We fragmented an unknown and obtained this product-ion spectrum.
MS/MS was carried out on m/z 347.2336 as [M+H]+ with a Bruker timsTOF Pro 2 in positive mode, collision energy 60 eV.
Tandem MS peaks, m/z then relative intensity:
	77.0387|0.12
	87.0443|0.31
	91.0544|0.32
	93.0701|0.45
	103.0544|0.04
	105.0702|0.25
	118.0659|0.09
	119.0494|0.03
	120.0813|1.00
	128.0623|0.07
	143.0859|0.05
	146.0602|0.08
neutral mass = 346.2256
precursor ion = C20H31N2O3+
fragments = 120.0813 C8H10N+, 93.0701 C7H9+, 91.0544 C7H7+
diagnostic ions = 91.0544 = benzyl/tropylium, 77.0387 = phenyl
formula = C20H30N2O3
rdbe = 7
groups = amide, tertiary amine, benzene ring, piperidine
smiles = CC1CC(C)CN(Cc2ccccc2CNC(=O)C2COCCO2)C1
